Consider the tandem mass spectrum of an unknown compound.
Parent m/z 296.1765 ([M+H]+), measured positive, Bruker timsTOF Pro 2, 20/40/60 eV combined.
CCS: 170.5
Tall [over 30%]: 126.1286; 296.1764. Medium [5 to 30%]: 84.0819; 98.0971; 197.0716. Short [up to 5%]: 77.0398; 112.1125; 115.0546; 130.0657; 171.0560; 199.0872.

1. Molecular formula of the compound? C18H21N3O
2. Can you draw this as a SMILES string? CC1CCN(CCn2cc(C#N)c(=O)c3ccccc32)CC1
